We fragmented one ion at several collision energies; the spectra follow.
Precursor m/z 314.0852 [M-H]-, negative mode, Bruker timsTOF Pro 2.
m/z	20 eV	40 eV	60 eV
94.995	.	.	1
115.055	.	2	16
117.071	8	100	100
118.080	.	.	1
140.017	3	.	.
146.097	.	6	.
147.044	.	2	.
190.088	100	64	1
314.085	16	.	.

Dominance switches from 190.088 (C11H12NO2-) to 117.071 (C9H9-) across the collision energy range.
MS2 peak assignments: 190.088 C11H12NO2-, 117.071 C9H9-, 115.055 C9H7-. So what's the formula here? C17H17NO3S. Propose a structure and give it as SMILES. C1(c2ccccc2)CN(C(=O)Cc2ccsc2)CC1C(=O)O.
